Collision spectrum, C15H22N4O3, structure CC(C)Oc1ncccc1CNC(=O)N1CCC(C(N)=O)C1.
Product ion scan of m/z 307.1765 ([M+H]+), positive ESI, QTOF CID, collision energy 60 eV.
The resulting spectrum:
Intense (30-100%): 80.0498 [C5H6N+],98.0607 [C5H8NO+],108.0450 [C6H6NO+]. Moderate (5-30%): 70.0654 [C4H8N+],78.0340 [C5H4N+],86.0608 [C4H8NO+],115.0868 [C5H11N2O+]. Faint (0-5%): 68.0493 [C4H6N+],69.0337 [C4H5O+],96.0451 [C5H6NO+],124.0391 [C6H6NO2+].
CCS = 172.5
